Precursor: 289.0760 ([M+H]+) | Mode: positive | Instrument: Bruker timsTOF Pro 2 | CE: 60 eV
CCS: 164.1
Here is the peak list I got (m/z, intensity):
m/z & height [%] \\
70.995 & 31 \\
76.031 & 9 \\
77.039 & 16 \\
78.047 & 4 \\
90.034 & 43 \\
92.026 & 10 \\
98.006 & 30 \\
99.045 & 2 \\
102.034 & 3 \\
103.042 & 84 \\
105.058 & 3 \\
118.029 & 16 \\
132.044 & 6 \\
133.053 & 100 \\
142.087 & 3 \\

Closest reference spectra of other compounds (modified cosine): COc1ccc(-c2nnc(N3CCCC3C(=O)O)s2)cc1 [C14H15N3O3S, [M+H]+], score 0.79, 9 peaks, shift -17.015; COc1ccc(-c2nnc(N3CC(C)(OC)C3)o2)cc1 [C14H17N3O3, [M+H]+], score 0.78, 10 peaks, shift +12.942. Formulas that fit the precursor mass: C13H12N4O2S (+2.2 ppm), C12H14ClFN2O3 (+3.6 ppm), C11H14FN2O4P (+4.2 ppm), C10H11ClF2N6 (-5.1 ppm); 50 CHNOPSFCl formulas within 10 ppm. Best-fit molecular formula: C13H12N4O2S. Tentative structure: COc1ccc(-c2nnc(NCc3cscn3)o2)cc1.
